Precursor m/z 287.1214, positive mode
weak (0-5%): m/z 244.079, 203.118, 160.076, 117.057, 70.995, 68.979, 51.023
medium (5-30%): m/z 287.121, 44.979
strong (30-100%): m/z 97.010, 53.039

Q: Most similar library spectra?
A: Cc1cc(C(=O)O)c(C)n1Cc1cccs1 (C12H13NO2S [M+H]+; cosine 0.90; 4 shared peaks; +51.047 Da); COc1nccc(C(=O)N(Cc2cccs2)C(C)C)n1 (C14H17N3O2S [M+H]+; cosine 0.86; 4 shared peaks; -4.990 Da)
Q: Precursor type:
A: [M+H]+
Q: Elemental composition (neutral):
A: C16H18N2OS
Q: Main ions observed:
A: 160.076 C10H10NO+; 97.010 C5H5S+; 53.039 C4H5+
Q: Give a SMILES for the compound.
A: C1C2CC(CN1Cc1cccs1)c1cccc(=O)n1C2
Q: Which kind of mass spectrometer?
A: Orbitrap ID-X, MSn scans merged into one pseudo-MS2
Q: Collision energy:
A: NCE 20/30/40/60 merged
